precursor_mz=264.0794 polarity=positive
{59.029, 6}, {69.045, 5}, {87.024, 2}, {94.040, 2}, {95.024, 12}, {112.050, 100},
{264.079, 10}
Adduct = [M+H]+
Candidate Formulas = C9H11F2N3O4 (+1.4 ppm), C5H16ClFN5O2P (+2.7 ppm), C7H16F2NO5P (-4.9 ppm); 15 CHNOPSFCl formulas within 5 ppm
Formula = C9H11F2N3O4
Fragments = 112.050 C4H6N3O+, 95.024 C4H3N2O+, 69.045 C3H5N2+, 59.029 C3H4F+
Smiles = Nc1ccn(C2OC(CO)C(O)C2(F)F)c(=O)n1
Name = gemcitabine
Main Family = Trichocomaceae
Instrument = Orbitrap ID-X
Collision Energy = merged NCE 20/30/60
